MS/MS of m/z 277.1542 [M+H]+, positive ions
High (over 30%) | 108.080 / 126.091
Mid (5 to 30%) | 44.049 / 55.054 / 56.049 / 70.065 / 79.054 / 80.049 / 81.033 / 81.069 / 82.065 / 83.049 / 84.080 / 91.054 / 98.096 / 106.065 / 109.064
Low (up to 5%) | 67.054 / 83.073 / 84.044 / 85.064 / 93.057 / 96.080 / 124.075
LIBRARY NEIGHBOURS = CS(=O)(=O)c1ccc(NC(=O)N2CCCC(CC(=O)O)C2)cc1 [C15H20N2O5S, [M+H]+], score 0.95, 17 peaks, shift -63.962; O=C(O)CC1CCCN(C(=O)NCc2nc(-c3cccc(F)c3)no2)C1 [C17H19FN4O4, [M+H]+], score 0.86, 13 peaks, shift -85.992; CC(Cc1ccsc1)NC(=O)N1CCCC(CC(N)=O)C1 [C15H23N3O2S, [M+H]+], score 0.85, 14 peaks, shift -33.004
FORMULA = C15H20N2O3
SMILES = Cc1cccc(NC(=O)N2CCCC(CC(=O)O)C2)c1
INSTRUMENT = Orbitrap ID-X
COLLISION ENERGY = NCE 60%
